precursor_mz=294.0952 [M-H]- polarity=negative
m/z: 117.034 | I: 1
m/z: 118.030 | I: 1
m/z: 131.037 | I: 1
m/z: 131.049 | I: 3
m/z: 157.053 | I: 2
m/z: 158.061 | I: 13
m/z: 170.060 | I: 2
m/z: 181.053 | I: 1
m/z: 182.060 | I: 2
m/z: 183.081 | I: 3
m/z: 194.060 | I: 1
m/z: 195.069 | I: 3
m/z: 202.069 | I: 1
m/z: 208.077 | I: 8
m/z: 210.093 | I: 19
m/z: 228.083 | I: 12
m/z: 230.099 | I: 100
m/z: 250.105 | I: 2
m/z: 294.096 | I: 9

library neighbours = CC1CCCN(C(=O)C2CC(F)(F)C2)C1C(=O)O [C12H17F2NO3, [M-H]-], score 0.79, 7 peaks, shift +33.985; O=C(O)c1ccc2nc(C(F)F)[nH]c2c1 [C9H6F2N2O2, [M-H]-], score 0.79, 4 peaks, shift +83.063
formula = C15H15F2NO3
fragments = 230.099 C14H13FNO-, 228.083 C14H11FNO-, 208.077 C14H10NO-, 158.061 C10H8NO-
smiles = O=C(O)C1CCN(Cc2coc3ccccc23)CC1(F)F
instrument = Bruker timsTOF Pro 2
collision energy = stepped 20/40/60 eV
ccs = 169.9
